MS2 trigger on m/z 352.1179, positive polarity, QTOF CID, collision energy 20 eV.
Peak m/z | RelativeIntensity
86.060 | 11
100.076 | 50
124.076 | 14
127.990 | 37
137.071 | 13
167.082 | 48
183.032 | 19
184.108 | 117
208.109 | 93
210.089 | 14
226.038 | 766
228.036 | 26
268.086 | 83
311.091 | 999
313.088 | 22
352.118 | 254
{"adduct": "[M+H]+", "formula": "C15H18ClN5O3", "name": "4-[1-(4-chloro-1H-pyrrole-2-carbonyl)azetidin-3-yl]-3-(3-methyl-1,2,4-oxadiazol-5-yl)morpholine", "smiles": "c1c(Cl)c[nH]c1C(=O)N1CC(N2CCOCC2c2nc(C)no2)C1"}
